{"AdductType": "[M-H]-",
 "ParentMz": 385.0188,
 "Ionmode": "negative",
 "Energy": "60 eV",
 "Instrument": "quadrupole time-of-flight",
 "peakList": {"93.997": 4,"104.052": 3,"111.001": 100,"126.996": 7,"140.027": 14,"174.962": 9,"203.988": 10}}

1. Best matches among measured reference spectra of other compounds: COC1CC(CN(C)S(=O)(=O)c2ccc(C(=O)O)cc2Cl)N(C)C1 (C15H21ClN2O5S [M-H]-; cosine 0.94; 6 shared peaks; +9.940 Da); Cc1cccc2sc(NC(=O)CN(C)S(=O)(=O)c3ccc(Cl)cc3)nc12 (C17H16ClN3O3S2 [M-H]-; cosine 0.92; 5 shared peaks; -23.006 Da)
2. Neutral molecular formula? C16H16Cl2N2O3S
3. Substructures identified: amide; sulfonamide; benzene ring; aryl chloride
4. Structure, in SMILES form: CN(CC(=O)NCc1ccc(Cl)cc1)S(=O)(=O)c1ccc(Cl)cc1
